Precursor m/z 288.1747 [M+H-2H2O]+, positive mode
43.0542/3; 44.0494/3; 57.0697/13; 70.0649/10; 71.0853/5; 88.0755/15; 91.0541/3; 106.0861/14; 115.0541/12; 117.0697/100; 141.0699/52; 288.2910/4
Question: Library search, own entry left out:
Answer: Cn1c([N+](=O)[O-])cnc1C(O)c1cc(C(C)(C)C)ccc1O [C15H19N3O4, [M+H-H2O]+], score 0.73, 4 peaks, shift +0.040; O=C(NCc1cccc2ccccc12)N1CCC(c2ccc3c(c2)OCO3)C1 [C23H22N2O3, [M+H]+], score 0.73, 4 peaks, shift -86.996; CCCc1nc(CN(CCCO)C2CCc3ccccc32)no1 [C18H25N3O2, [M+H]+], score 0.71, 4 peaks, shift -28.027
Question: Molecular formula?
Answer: C21H25NO2
Question: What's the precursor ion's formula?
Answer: C21H22N+
Question: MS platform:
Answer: Orbitrap ID-X
Question: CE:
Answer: NCE 45%
